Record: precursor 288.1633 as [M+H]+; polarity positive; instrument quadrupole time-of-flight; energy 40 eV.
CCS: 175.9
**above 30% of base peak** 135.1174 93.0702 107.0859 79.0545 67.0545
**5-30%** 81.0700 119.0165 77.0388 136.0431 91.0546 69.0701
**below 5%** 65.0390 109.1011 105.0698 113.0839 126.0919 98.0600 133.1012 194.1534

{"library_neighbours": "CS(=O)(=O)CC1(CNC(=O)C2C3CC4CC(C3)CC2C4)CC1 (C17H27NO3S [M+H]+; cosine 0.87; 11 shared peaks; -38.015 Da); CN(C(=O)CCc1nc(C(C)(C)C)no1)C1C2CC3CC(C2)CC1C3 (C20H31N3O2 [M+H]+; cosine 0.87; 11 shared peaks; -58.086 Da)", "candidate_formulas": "C14H23ClFN3 (-1.5 ppm), C14H25NO3S (+1.8 ppm), C9H20F3N5O2 (-3.1 ppm), C14H22FNO4 (+9.5 ppm); 11 CHNOPSFCl formulas within 10 ppm", "formula": "C14H25NO3S", "fragments": "135.1174 C10H15+; 107.0859 C8H11+; 93.0702 C7H9+", "smiles": "O=C(CCCC1CCCCC1)NCC1CS(=O)(=O)C1"}
